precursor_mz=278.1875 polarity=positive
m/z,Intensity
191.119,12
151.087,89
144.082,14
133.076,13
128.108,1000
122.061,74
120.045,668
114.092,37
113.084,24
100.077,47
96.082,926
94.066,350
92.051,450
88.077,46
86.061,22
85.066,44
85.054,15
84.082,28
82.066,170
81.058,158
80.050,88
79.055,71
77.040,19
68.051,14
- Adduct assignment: [M+H]+
- Molecular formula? C15H23N3O2
- Precursor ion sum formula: C15H24N3O2+
- Rings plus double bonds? 6
- Annotation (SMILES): COC1CC(CN(C)C(=O)c2cncc(C)c2)N(C)C1
- MS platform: Bruker timsTOF Pro 2
- Which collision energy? 40 eV
